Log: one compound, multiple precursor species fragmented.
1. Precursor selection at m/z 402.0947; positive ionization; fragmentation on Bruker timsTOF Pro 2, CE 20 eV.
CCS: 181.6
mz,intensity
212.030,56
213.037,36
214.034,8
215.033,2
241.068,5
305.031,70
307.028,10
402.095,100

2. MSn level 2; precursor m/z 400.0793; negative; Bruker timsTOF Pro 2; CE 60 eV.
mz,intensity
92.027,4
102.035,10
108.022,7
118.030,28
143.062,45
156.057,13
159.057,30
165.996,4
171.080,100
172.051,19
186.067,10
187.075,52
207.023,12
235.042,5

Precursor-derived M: 401.0874 from 402.0947 as [M+H]+, 401.0866 from 400.0793 as [M-H]-.
1. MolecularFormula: C19H19N3O3S2
2. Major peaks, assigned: from the [M+H]+ precursor, 305.031 C15H13O3S2+
3. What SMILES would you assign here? O=S(=O)(CC)c1ccc(Sc2ccccc2C(=O)Nc2cnn(C)c2)cc1
4. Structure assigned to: 2-{[4-(ethanesulfonyl)phenyl]sulfanyl}-N-(1-methyl-1H-pyrazol-4-yl)benzamide
